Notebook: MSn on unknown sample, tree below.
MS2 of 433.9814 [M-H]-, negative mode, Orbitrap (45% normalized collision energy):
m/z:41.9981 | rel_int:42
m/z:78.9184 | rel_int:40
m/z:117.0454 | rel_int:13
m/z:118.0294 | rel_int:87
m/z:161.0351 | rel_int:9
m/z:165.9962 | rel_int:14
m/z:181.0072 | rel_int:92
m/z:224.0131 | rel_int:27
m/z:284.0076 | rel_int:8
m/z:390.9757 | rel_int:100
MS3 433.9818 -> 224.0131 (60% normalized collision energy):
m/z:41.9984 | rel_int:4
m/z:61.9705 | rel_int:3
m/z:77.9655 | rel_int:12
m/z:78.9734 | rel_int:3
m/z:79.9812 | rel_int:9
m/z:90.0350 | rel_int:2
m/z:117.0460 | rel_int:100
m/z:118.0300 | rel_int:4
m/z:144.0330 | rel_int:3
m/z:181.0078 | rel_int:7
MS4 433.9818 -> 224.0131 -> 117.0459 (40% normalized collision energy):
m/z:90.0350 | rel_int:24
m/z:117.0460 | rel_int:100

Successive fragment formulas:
C17H13BrN3O4S- -(C9H7BrO)-> C8H6N3O3S- -(CHNO3S)-> C7H5N2-
formula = C17H14BrN3O4S
smiles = Cc1cc(Br)ccc1CC(=O)NS(=O)(=O)c1cccc(-c2nnco2)c1
